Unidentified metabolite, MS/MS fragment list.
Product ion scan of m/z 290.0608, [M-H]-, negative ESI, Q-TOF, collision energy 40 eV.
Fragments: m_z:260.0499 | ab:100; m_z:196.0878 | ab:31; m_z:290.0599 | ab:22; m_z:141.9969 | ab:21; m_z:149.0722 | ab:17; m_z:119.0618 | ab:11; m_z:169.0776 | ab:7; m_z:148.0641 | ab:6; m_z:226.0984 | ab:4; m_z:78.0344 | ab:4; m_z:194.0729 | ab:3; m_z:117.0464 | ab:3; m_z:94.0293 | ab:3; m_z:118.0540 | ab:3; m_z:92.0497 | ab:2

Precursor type [M-H]-; M(neutral) = 290.0608 + 1.0073 = 291.0681 Da.
Filtering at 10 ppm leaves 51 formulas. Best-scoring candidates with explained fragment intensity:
C13H13N3O3S +1.1 ppm, 94%
C6H19ClN5O2PS -1.7 ppm, 79%
C8H14ClN7OS +4.0 ppm, 73%
Fragment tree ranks C13H13N3O3S first (+1.1 ppm, RDBE 9).
Reading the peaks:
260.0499 C12H10N3O2S-, loss of formaldehyde (CH2O)
149.0722 C8H9N2O-, loss of C5H3NO2S
148.0641 C8H8N2O-, loss of C5H4NO2S
141.9969 C5H4NO2S-, loss of C8H8N2O
119.0618 C7H7N2-, loss of C6H5NO3S
The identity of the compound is O=S(=O)(Nc1cnc2c(c1)COCC2)c1cccnc1, formula C13H13N3O3S.
